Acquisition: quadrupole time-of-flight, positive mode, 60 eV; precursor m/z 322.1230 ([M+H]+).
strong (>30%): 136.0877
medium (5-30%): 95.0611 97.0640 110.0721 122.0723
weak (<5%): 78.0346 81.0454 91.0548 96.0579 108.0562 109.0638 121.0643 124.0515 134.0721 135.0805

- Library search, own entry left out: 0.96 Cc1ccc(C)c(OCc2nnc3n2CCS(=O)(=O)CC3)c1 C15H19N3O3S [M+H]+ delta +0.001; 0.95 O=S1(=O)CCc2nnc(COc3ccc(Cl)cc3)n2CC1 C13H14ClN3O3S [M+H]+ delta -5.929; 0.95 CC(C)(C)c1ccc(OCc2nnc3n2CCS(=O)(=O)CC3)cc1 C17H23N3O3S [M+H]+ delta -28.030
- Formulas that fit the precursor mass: C15H16F5NO (+1.6 ppm), C11H18F2N5O2P (-2.8 ppm), C15H19N3O3S (+3.1 ppm), C10H20ClN7OS (+5.8 ppm), C12H20F5NOS (-8.9 ppm); 52 CHNOPSFCl formulas within 10 ppm
- Molecular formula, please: C15H19N3O3S
- Please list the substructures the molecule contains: sulfone; benzene ring
- Suggested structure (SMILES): Cc1ccc(OCc2nnc3n2CCS(=O)(=O)CC3)cc1C
